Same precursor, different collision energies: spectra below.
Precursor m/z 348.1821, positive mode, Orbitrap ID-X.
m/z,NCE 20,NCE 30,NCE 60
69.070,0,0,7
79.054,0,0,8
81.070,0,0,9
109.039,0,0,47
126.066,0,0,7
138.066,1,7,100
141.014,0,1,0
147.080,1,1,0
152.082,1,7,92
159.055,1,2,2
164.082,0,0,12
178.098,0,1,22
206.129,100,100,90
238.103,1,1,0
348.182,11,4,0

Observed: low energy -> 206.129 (C11H16N3O+) base peak; high energy -> 138.066 (C6H8N3O+) base peak.
1. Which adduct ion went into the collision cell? [M+H]+
2. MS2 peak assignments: 206.129 C11H16N3O+; 178.098 C9H12N3O+; 164.082 C8H10N3O+; 152.082 C7H10N3O+; 138.066 C6H8N3O+; 109.039 C5H5N2O+
3. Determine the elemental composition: C17H22FN5O2
4. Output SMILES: n1c(OC)ccnc1N1CCC(COc2ncnc(CC)c2F)CC1
